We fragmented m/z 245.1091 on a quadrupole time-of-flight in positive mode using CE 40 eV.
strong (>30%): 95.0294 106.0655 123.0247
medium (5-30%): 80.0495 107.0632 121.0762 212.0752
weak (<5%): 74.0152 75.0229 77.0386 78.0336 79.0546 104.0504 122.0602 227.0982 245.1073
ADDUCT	[M+H]+
NEUTRAL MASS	244.1012
PRECURSOR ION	C14H14FN2O+
FRAGMENTS	123.0247 C7H4FO+, 106.0655 C7H8N+, 95.0294 C6H4F+
DIAGNOSTIC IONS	77.0386 = phenyl
FORMULA	C14H13FN2O
RDBE	9
GROUPS	amide, benzene ring, pyridine, aryl fluoride
SMILES	CC(NC(=O)c1ccc(F)cc1)c1cccnc1
NAME	4-fluoro-N-[1-(pyridin-3-yl)ethyl]benzamide
